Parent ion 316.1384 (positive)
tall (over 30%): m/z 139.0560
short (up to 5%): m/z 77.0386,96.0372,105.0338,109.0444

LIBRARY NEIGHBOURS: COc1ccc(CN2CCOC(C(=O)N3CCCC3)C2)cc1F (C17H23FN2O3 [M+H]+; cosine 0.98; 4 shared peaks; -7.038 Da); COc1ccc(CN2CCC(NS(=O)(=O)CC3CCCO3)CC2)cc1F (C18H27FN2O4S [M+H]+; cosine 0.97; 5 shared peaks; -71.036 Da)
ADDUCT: [M+H]+
NEUTRAL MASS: 315.1304
CANDIDATE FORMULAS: C12H23F2NO4S (-1.5 ppm), C15H22FNO3S (+2.2 ppm), C10H26ClN5S2 (-2.2 ppm), C12H27Cl2N3S (+2.7 ppm); 37 CHNOPSFCl formulas within 10 ppm
FORMULA: C15H22FNO3S
RDBE: 5
SMILES: COc1ccc(CN(C)C2CCCC2S(C)(=O)=O)cc1F
INSTRUMENT: Bruker timsTOF Pro 2
COLLISION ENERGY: 40 eV
CCS: 168.6
